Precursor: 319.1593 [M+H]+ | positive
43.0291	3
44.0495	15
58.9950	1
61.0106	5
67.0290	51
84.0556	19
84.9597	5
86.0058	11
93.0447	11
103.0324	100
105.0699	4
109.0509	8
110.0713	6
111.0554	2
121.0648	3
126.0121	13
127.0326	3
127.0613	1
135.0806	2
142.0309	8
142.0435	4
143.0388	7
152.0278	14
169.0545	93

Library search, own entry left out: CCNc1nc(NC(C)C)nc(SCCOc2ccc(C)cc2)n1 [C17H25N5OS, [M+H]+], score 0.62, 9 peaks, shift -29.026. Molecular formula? C16H22N4OS. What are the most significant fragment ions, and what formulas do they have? 169.0545 C6H9N4S+, 152.0278 C6H6N3S+, 126.0121 C4H4N3S+. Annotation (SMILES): Cc1ccc(C(C)C)c(OCCSc2nc(N)cc(N)n2)c1. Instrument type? Orbitrap ID-X. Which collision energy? NCE 60.
